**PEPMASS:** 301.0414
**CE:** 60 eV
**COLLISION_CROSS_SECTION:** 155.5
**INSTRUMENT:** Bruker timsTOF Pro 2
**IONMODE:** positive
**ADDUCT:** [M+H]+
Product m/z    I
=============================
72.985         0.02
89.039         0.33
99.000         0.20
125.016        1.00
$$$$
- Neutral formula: C12H13ClN2O3S
- What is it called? 5-{[(2-chlorophenyl)methanesulfinyl]methyl}-3-(methoxymethyl)-1,2,4-oxadiazole
- Output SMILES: COCc1noc(CS(=O)Cc2ccccc2Cl)n1
